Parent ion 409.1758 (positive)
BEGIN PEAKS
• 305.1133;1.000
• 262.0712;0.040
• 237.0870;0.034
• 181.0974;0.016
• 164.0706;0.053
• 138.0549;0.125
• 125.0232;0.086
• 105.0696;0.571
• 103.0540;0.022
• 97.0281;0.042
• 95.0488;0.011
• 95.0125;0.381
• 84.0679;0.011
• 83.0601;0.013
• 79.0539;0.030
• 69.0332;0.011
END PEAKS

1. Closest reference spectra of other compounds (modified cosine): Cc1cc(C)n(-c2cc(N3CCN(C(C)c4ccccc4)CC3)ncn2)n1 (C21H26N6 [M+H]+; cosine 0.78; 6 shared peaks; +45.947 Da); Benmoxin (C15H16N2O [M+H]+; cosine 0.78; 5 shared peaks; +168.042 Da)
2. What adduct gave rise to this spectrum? [M+H]+
3. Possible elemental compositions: C23H24N2O5 (0.0 ppm), C15H28N4O7S (+1.6 ppm), C16H21FN8O4 (+3.8 ppm), C10H30Cl2N10OS (-4.1 ppm); 71 CHNOPSFCl formulas within 5 ppm
4. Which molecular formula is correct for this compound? C23H24N2O5
5. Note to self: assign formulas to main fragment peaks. 305.1133 C15H17N2O5+, 237.0870 C11H13N2O4+, 164.0706 C9H10NO2+, 138.0549 C7H8NO2+, 125.0232 C6H5O3+, 105.0696 C8H9+, 97.0281 C5H5O2+, 95.0125 C5H3O2+
6. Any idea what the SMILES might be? CC(Oc1coc(CN2CCN(C(=O)c3ccco3)CC2)cc1=O)c1ccccc1
7. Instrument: Orbitrap ID-X
8. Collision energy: merged NCE 15/20/60
